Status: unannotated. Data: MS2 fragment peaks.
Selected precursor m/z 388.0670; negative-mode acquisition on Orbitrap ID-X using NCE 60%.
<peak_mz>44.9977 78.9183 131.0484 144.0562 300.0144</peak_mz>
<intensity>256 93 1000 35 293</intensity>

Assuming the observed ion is [M+HCOO]-, M is 388.0670 - 44.9982 = 343.0688 Da.
The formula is C17H18BrN3 (+1.1 ppm, RDBE 10).
Candidate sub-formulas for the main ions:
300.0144 C14H11BrN3-, loss of C4H8O2
144.0562 C8H6N3-, loss of C10H13BrO2
131.0484 C7H5N3-, loss of C11H14BrO2
78.9183 Br-, loss of C18H19N3O2; bromide
Fragmentation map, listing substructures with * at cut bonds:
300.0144 *n1c(NCc2ccc(Br)cc2)nc2ccccc21
144.0562 *CNc1nc2ccccc2n1*
131.0484 *Nc1nc2ccccc2n1*
Hit: N-[(4-BROMOPHENYL)METHYL]-1-(PROPAN-2-YL)-1H-1,3-BENZODIAZOL-2-AMINE, C17H18BrN3, CC(C)n1c(NCc2ccc(Br)cc2)nc2ccccc21
